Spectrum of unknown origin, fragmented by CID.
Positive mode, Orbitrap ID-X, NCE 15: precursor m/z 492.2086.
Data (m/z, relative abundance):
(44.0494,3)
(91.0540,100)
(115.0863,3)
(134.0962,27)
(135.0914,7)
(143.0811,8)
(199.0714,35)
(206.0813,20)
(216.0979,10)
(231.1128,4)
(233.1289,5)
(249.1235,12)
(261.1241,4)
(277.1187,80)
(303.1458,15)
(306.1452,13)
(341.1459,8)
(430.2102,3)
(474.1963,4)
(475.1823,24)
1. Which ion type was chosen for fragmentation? [M+H]+
2. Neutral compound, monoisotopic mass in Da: 491.2016
3. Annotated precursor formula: C22H30N5O8+
4. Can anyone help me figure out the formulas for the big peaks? 475.1823 C22H27N4O8+; 277.1187 C14H17N2O4+; 199.0714 C8H11N2O4+; 134.0962 C9H12N+; 91.0540 C7H7+
5. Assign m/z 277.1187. C14H17N2O4+
6. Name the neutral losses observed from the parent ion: H3N (ammonia) to 475.1823
7. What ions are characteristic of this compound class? 91.0540 = benzyl/tropylium
8. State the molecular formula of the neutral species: C22H29N5O8
9. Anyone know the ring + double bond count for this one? 11
10. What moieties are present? ester, amide, carbamate, benzene ring
11. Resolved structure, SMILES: CCOC(=O)C=CC(=O)N(CC(N)=O)NC(=O)C(C)NC(=O)C(C)NC(=O)OCc1ccccc1
